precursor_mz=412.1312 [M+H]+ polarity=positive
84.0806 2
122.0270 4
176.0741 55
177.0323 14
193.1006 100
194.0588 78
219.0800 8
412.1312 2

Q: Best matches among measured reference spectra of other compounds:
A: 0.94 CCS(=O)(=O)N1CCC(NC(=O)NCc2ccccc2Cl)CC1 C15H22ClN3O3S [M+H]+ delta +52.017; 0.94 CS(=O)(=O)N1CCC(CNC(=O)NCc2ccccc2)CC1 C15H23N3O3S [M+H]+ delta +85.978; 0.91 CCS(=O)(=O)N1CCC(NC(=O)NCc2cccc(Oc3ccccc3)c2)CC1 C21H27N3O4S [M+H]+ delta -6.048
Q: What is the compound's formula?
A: C16H21F4N3O3S
Q: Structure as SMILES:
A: CCS(=O)(=O)N1CCC(NC(=O)NCc2ccc(F)cc2C(F)(F)F)CC1
Q: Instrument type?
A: Orbitrap ID-X
Q: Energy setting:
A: 20% (normalized)
